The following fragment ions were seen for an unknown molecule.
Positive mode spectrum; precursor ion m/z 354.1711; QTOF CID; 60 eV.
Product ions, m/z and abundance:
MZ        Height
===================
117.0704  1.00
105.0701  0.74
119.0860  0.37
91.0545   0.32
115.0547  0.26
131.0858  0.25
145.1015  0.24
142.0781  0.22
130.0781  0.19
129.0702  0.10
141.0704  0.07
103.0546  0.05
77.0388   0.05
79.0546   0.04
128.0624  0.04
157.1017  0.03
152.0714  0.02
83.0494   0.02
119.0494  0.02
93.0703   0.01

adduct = [M+H]+
formula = C21H23NO4
smiles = Cc1ccc(C2(C(=O)Nc3cccc4c3OCCO4)CCOCC2)cc1
name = N-(2,3-dihydro-1,4-benzodioxin-5-yl)-4-(4-methylphenyl)oxane-4-carboxamide
